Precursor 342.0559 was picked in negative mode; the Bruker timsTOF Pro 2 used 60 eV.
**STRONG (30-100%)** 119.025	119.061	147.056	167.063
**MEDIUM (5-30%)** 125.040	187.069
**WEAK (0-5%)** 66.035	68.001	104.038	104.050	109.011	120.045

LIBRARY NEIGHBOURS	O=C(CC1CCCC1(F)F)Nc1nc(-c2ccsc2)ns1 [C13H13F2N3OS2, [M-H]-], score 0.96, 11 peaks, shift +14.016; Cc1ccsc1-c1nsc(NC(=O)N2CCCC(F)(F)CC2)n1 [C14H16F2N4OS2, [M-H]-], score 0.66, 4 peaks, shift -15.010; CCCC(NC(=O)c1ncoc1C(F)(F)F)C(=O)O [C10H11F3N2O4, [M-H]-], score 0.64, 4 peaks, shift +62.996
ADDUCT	[M-H]-
NEUTRAL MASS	343.0625
CANDIDATE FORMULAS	C8H14F5N3O4S (+1.9 ppm), C14H15F2N3OS2 (+2.1 ppm), C13H20ClF2NOS2 (-3.2 ppm); 97 CHNOPSFCl formulas within 10 ppm
FORMULA	C14H15F2N3OS2
PRECURSOR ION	C14H14F2N3OS2-
SMILES	Cc1ccsc1-c1nsc(NC(=O)CC2CCCC2(F)F)n1
NAME	2-(2,2-difluorocyclopentyl)-N-[3-(3-methylthiophen-2-yl)-1,2,4-thiadiazol-5-yl]acetamide
